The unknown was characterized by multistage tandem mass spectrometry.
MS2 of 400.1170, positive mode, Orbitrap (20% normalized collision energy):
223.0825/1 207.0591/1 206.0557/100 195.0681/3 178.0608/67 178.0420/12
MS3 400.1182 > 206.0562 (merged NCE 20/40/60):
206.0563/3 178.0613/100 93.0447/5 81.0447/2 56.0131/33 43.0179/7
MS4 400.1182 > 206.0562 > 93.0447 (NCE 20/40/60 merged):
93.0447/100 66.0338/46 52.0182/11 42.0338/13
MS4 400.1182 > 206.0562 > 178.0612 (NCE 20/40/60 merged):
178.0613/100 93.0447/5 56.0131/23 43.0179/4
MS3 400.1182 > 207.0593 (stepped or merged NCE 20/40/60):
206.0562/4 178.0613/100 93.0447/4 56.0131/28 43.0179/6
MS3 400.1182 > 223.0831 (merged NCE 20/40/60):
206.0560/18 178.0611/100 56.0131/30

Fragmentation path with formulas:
C19H19ClN5O3+ -(C10H11ClN2)-> C9H8N3O3+ -(CO)-> C8H8N3O2+
C19H19ClN5O3+ -(C10H8ClN)-> C9H11N4O3+
{"adduct": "[M+H]+", "formula": "C19H18ClN5O3", "smiles": "Cc1nn(CC(=O)NCCc2c[nH]c3ccc(Cl)cc23)c(=O)c2noc(C)c12", "name": "N-[2-(5-CHLORO-1H-INDOL-3-YL)ETHYL]-2-{3,4-DIMETHYL-7-OXO-6H,7H-[1,2]OXAZOLO[3,4-D]PYRIDAZIN-6-YL}ACETAMIDE"}
